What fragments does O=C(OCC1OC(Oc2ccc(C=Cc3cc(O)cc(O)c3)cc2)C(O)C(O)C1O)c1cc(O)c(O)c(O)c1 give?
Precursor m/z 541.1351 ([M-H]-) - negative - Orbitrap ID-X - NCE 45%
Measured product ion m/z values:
STRONG, above 30% of base peak: 169.013,227.070,313.055. MEDIUM, 5-30%: 123.008,125.024,151.003,168.006. WEAK, below 5%: 124.016,211.024,241.035,253.034,541.135.
